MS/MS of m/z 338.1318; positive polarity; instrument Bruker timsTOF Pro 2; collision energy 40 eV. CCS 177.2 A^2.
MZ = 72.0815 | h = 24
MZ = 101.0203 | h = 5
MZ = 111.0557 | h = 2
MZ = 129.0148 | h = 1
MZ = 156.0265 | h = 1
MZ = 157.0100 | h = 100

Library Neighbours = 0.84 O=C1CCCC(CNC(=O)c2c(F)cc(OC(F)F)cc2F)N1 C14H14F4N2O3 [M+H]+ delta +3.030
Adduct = [M+H]+
Candidate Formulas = C16H17F2N3O3 (+2.2 ppm), C14H14F3N7 (-5.2 ppm), C11H23F3NO5P (-6.1 ppm), C9H22F3N5OS2 (+8.1 ppm); 59 CHNOPSFCl formulas within 10 ppm
Formula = C16H17F2N3O3
Groups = amide, phenol, benzene ring, aryl fluoride
Smiles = CC(C)C(NC(=O)c1c(O)cc(F)cc1F)c1nc(C2CC2)no1
Name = N-[1-(3-cyclopropyl-1,2,4-oxadiazol-5-yl)-2-methylpropyl]-2,4-difluoro-6-hydroxybenzamide
